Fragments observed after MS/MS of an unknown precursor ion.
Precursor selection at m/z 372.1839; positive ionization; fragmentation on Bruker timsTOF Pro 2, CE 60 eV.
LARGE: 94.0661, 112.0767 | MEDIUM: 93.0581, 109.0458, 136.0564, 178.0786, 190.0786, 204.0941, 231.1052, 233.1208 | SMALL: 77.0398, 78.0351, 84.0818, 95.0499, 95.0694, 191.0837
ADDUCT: [M+H]+
FORMULA: C19H22FN5O2
SMILES: O=C(C1CC2OCCC2N1)N1CCn2c(Cc3cccc(F)c3)nnc2C1
